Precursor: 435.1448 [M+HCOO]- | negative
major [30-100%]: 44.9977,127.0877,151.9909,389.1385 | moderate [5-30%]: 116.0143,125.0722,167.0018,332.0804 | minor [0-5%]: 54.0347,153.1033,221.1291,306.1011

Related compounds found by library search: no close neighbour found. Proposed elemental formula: C19H23ClN4O3. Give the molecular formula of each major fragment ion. 389.1385 C19H22ClN4O3-, 151.9909 C7H3ClNO-, 127.0877 C6H11N2O-. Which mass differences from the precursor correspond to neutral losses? CH2O2 (formic acid from the adduct) to 389.1385. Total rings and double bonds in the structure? 10. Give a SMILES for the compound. CN(CC(=O)NC1CC1)C(=O)C1CCN(c2noc3ccc(Cl)cc23)CC1. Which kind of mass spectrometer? Orbitrap ID-X, MSn scans merged into one pseudo-MS2. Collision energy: NCE 15/20/40/60 merged.
